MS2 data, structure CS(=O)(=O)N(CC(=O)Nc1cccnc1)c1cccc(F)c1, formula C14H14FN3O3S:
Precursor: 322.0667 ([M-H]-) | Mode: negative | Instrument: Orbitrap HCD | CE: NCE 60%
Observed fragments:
[60.9748, 32],
[63.9619, 66],
[78.9854, 78],
[93.0453, 999],
[95.0298, 71],
[110.0407, 117],
[150.0357, 47],
[244.0893, 60]
